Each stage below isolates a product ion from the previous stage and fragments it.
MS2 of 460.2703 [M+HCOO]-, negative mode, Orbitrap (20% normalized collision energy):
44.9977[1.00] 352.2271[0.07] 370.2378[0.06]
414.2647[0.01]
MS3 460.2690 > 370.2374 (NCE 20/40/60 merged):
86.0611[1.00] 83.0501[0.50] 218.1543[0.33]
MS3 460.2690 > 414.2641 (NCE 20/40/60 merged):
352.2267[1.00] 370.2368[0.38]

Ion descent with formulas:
C26H38NO6- -(C3H6O3)-> C23H32NO3-
C26H38NO6- -(CH2O2)-> C25H36NO4-
1. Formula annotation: C25H37NO4
2. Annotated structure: CCNC(=O)CCCC=CCC1C(O)CC(O)C1C=CC(O)CCc1ccccc1
3. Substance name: Bimatoprost
